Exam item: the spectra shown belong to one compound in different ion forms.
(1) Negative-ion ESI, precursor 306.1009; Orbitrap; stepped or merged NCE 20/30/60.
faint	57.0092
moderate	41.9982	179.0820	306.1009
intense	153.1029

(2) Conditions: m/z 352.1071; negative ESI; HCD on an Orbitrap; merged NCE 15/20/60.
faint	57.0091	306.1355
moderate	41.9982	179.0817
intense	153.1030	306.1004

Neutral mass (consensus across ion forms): 307.1082 from 306.1009 as [M-H]-, 307.1089 from 352.1071 as [M+HCOO]-
Formula	C15H18ClN3O2
Fragments	from the [M-H]- precursor, 179.0820 C9H11N2O2-, 153.1029 C8H13N2O-, 41.9982 CNO-
Smiles	O=C(NNC(=O)C1C2CCCCC21)Nc1ccc(Cl)cc1
